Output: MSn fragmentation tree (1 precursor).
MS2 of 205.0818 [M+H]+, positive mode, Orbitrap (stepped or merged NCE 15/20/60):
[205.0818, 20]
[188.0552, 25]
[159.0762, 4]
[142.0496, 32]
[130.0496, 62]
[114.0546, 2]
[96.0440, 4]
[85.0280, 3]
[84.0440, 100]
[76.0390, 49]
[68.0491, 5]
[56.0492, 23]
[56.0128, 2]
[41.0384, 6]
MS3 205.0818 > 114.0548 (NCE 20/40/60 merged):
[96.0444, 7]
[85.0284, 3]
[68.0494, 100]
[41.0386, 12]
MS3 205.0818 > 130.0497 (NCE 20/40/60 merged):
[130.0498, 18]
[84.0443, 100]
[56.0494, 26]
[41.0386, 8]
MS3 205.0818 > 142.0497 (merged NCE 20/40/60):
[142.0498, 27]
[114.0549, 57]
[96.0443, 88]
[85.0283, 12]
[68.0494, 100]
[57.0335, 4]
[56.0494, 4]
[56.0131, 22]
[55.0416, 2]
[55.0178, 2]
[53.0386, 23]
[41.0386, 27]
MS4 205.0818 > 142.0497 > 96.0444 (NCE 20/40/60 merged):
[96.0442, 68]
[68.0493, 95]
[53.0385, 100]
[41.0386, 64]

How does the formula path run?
C7H13N2O5+ -(C2H5NO3)-> C5H8NO2+
C7H13N2O5+ -(C2H5NO2)-> C5H8NO3+
C7H13N2O5+ -(CH5NO2)-> C6H8NO3+ -(CH2O2)-> C5H6NO+
{"formula": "C7H12N2O5", "class": "Organic acids and derivatives / Carboxylic acids and derivatives", "np_class": "Amino acids and Peptides; Small peptides", "smiles": "NC(CCC(=O)NCC(=O)O)C(=O)O", "name": "gamma-Glu-Gly", "reported_from": "Dietes robinsoniana, Dietes iridioides, Dietes bicolor, Agaricus bisporus"}
